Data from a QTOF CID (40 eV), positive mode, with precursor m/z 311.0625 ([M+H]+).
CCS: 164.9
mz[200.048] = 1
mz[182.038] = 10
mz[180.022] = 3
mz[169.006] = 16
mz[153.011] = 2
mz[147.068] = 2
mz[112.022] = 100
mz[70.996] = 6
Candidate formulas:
C12H9ClF2N6 (+2.2 ppm), C14H15ClN2O2S (+3.1 ppm), C9H7FN8O4 (-7.1 ppm), C16H16Cl2O2 (+8.0 ppm); 84 CHNOPSFCl formulas within 10 ppm
Provide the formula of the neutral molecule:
C14H15ClN2O2S
Annotated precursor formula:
C14H16ClN2O2S+
Structure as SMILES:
Cc1ncc(CN(C)Cc2c(Cl)cccc2C(=O)O)s1
